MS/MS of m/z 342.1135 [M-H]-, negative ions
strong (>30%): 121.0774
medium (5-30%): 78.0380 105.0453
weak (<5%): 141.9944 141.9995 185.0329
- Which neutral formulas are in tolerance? C10H17F4N7S (+1.6 ppm), C11H22FN3O6S (-1.6 ppm), C14H21N3O5S (+1.7 ppm), C12H23F2N3O2S2 (+2.3 ppm), C12H23FNO7P (+3.4 ppm); 66 CHNOPSFCl formulas within 10 ppm
- Molecular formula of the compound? C14H21N3O5S
- Putative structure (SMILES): C1CCN(S(=O)(=O)c2ccc(N(C)C)nc2)C1(COC)C(=O)O
- Substance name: 1-{[6-(dimethylamino)pyridin-3-yl]sulfonyl}-2-(methoxymethyl)pyrrolidine-2-carboxylic acid
- Instrument: Bruker timsTOF Pro 2
- Which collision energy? 60 eV
- Collision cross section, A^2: 179.1
